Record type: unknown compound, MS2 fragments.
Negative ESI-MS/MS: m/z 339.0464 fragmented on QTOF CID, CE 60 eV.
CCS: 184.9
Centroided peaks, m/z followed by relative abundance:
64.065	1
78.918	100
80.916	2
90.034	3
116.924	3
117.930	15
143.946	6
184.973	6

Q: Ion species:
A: [M-H]-
Q: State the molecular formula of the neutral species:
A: C13H17BrN4O2
Q: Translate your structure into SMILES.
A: C1(c2n[nH]c(C(=O)N3CCOC4CNCC43)c2Br)CC1
